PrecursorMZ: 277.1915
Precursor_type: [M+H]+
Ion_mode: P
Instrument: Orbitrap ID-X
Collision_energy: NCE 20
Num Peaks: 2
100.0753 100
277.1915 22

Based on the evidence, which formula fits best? C16H24N2O2. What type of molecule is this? Organoheterocyclic compounds > Indoles and derivatives. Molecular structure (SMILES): CCc1c(C)[nH]c2c1C(=O)C(CN1CCOCC1)CC2. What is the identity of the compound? Molindone.
